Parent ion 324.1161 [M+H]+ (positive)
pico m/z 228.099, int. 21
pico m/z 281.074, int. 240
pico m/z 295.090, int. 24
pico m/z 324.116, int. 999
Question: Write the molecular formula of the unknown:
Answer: C18H17N3OS
Question: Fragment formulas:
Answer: 281.074 C16H13N2OS+
Question: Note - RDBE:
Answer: 12
Question: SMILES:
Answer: CN1CCc2nc(SCC(=O)c3ccccc3)c(C#N)cc2C1
Question: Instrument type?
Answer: Orbitrap ID-X
Question: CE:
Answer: NCE 20
